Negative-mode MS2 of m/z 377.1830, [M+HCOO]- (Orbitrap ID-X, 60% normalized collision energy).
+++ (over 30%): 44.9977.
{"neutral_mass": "332.1848", "precursor_ion": "C18H25N4O5-", "formula": "C17H24N4O3", "rdbe": "8", "groups": "amide, alcohol, urea, pyridine, piperazine", "smiles": "O=C(NC1CCC(O)CC1)N1CCN(C(=O)c2ccccn2)CC1"}
